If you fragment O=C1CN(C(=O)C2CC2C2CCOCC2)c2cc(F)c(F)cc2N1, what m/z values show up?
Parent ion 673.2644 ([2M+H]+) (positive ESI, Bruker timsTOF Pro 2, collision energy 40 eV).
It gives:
strong (>30%): 135.082 153.092
medium (5-30%): 79.055 91.055 93.074 97.065 [C6H9O+] 109.067 337.136 [C17H19F2N2O3+]
